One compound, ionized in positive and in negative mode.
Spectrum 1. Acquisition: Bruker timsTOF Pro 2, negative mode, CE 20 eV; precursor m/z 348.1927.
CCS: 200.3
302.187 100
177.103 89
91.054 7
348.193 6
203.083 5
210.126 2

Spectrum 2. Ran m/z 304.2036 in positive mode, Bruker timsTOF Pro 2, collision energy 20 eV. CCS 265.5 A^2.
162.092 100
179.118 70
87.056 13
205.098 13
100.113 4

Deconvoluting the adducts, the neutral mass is 303.1945 from 348.1927 as [M+HCOO]-, 303.1963 from 304.2036 as [M+H]+.
Identify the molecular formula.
C17H25N3O2
Top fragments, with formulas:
from the [M+HCOO]- precursor, 302.187 C17H24N3O2-, 203.083 C11H11N2O2-, 177.103 C10H13N2O-, 91.054 C7H7-
Structure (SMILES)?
CC1CCCC1NC(=O)NCCNC(=O)Cc1ccccc1
